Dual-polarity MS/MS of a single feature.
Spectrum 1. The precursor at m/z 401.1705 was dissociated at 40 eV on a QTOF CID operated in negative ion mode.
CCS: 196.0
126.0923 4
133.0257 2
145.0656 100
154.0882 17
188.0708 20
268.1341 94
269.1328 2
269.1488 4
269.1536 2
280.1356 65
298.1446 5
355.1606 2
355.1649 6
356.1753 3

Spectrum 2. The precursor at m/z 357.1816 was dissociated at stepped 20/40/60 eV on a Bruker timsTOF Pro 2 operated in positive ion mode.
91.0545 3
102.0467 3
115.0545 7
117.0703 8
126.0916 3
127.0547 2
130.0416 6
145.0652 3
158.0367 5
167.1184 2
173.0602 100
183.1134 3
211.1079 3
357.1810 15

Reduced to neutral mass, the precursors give 356.1723 from 401.1705 as [M+HCOO]-, 356.1743 from 357.1816 as [M+H]+.
{"formula": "C20H24N2O4", "fragments": "from the [M+H]+ precursor, 173.0602 C11H9O2+; 158.0367 C10H6O2+; 130.0416 C9H6O+; 117.0703 C9H9+; 115.0545 C9H7+", "smiles": "CCc1oc2ccccc2c1C(=O)N1CC2COCCC2(C(=O)NC)C1", "name": "(3aR,7aR)-2-(2-ethyl-1-benzofuran-3-carbonyl)-N-methyl-octahydropyrano[3,4-c]pyrrole-7a-carboxamide"}
